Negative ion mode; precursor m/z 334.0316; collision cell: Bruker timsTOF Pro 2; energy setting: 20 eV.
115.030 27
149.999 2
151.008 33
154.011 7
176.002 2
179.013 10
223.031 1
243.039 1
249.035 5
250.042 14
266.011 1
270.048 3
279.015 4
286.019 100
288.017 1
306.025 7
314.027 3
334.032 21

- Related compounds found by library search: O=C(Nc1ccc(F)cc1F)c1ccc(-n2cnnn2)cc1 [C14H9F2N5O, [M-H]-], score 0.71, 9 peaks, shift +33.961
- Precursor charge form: [M-H]-
- Give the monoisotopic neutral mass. 335.0385
- Formulas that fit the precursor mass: C8H16Cl2FN5O2S (+0.9 ppm), C14H8ClF2N5O (+1.0 ppm), C16H12Cl2FN3 (-1.1 ppm), C13H12ClF2NO5 (+5.0 ppm), C12H14ClNO8 (-5.7 ppm); 98 CHNOPSFCl formulas within 10 ppm
- Identify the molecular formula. C14H8ClF2N5O
- Major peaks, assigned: 179.013 C7H4ClN4-, 154.011 C7H2F2NO-
- Contained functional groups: amide, benzene ring, aryl fluoride, aryl chloride
- Translate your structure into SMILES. O=C(Nc1ccc(F)cc1F)c1ccc(-n2cnnn2)cc1Cl
